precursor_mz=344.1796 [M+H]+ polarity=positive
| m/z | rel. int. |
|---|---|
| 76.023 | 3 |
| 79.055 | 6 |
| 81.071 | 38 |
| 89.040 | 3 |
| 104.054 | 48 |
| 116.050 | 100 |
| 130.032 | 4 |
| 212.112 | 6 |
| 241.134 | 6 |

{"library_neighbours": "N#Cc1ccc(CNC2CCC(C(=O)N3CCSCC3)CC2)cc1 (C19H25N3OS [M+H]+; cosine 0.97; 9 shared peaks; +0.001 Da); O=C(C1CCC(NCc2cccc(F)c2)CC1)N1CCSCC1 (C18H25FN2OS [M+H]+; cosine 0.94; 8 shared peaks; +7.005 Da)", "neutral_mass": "343.1718", "formula": "C19H25N3OS", "precursor_ion": "C19H26N3OS+", "fragments": "116.050 C8H6N+, 104.054 C4H10NS+, 81.071 C6H9+", "smiles": "N#Cc1cccc(CNC2CCC(C(=O)N3CCSCC3)CC2)c1", "instrument": "Bruker timsTOF Pro 2", "collision_energy": "40 eV", "ccs": "263.4"}
